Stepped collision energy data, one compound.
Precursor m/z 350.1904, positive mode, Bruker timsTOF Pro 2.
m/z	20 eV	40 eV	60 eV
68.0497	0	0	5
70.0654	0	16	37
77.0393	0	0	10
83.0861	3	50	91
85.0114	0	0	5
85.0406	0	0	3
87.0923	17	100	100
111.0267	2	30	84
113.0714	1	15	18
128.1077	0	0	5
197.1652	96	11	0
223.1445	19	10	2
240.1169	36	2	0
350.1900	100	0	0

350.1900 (C18H28N3O2S+) dominates at low energy and 87.0923 (C4H11N2+) at high energy.
Which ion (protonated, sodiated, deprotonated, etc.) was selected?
[M+H]+
What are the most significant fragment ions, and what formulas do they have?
240.1169 C11H18N3OS+, 223.1445 C12H19N2O2+, 197.1652 C11H21N2O+, 113.0714 C5H9N2O+, 111.0267 C6H7S+, 87.0923 C4H11N2+, 83.0861 C6H11+, 77.0393 C6H5+
Deduce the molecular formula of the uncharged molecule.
C18H27N3O2S
Candidate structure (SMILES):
O=C(NCCc1cccs1)NC1CCN(C(=O)C2CCCCC2)C1
